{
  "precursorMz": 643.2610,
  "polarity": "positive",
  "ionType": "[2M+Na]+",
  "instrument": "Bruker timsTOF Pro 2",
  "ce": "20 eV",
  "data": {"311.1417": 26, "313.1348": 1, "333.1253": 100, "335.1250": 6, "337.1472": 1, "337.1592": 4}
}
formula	C15H22N2O3S
precursor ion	C30H44N4NaO6S2+
